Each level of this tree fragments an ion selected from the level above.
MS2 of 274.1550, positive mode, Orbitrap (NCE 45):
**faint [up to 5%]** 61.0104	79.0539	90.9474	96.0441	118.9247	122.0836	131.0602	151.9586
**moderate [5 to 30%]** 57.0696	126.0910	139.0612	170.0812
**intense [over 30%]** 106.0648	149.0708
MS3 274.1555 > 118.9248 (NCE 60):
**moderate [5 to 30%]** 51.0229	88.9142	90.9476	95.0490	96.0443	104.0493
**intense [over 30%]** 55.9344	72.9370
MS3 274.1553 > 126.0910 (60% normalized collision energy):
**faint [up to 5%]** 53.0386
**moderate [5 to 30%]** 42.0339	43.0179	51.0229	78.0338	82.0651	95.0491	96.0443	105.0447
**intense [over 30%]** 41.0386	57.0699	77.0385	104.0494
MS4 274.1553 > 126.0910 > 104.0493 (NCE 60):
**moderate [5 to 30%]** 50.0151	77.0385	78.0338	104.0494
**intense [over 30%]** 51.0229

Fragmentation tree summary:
C15H20N3O2+ -(C8H8N2O)-> C7H12NO+ -(H6O)-> C7H6N+
Adduct	[M+H]+
Formula	C15H19N3O2
Smiles	CCc1cccnc1NC(=O)c1cc(C(C)(C)C)on1
